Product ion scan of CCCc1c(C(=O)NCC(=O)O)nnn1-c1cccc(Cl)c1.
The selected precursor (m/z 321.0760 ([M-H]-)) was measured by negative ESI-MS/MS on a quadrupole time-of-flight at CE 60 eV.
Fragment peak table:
| m/z | rel. int. | ion |
|---|---|---|
| 74.0244 | 25 | C2H4NO2- |
| 100.0028 | 100 | C3H2NO3- |
| 100.0083 | 15 |  |
| 109.0778 | 64 |  |
| 126.0109 | 47 |  |
| 163.0160 | 42 |  |
| 163.0203 | 24 |  |
| 191.0112 | 15 | C8H4ClN4- |
| 192.0654 | 15 |  |
| 197.0697 | 16 |  |
| 220.0523 | 24 |  |
